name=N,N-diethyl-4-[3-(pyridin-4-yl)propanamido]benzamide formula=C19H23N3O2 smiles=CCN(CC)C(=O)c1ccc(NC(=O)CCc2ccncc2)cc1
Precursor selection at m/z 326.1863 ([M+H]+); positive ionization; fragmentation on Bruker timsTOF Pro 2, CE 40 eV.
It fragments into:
m/z	abundance
92.0502	7
106.0659	12
120.0453	100
121.0293	6
253.0975	13
CCS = 172.0
